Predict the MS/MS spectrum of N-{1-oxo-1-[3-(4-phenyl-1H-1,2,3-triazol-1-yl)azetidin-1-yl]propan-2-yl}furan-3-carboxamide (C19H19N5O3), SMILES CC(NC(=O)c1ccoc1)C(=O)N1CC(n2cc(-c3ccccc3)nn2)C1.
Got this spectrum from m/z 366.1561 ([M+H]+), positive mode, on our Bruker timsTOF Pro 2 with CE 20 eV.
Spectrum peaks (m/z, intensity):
S (> 30 %):
201.1142 / 146.0719
M (5–30 %):
166.0503 / 138.0558 / 95.0129
W (≤ 5 %):
173.1095 / 144.0817 / 130.0649
CCS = 186.5
